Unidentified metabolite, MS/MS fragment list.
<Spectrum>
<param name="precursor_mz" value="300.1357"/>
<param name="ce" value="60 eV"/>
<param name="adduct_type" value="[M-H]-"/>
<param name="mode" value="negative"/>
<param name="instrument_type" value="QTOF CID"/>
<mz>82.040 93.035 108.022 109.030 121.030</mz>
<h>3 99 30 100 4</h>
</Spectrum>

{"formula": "C16H19N3O3", "groups": "amide; benzene ring; pyrazole", "smiles": "CC(C)Cn1nccc1NC(=O)C1COc2ccccc2O1"}
